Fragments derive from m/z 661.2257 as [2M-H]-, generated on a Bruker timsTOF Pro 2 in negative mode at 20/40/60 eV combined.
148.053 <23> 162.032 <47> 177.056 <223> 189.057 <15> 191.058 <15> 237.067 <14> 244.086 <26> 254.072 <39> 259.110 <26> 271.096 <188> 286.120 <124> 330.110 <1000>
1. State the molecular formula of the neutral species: C16H17N3O5
2. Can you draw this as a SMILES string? COc1ccc2c(c1)CC(C(=O)Nc1cnn(CC(=O)O)c1)CO2
